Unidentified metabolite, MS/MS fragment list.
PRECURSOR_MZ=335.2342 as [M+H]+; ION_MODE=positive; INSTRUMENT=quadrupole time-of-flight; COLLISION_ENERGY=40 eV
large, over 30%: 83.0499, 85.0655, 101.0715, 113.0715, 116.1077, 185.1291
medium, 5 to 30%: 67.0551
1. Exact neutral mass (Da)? 334.2256
2. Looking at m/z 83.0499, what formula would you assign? C5H7O+
3. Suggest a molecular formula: C19H30N2O3
4. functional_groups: urea, benzene ring
5. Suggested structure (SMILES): c1c(OCCNC(=O)N(C)C2CCOCC2)cccc1C(C)(C)C
